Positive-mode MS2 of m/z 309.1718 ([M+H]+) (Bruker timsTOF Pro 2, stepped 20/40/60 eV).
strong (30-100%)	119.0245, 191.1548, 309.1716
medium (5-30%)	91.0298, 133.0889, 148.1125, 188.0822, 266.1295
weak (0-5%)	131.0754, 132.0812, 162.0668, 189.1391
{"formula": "C18H20N4O", "smiles": "Cc1ccc(C)c(N2CCN(C(=O)c3c[nH]c(C#N)c3)CC2)c1"}
